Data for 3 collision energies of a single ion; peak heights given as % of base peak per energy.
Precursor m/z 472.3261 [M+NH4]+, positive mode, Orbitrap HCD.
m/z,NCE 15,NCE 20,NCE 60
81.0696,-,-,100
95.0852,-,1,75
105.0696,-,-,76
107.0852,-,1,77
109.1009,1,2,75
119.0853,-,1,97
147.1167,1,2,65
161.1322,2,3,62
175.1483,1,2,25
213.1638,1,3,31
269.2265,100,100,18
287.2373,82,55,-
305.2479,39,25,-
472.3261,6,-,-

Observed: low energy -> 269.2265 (C20H29+) base peak; high energy -> 81.0696 (C6H9+) base peak.
{"fragments": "305.2479 C20H33O2+; 287.2373 C20H31O+; 269.2265 C20H29+; 213.1638 C16H21+; 175.1483 C13H19+; 161.1322 C12H17+; 147.1167 C11H15+; 119.0853 C9H11+", "formula": "C25H42O7", "class": "Diterpenoids", "smiles": "C=C1C(OC2OCC(O)C(O)C2O)CC2C(C)(C)C(O)CCC2(C)C1CCC(C)=CCO"}
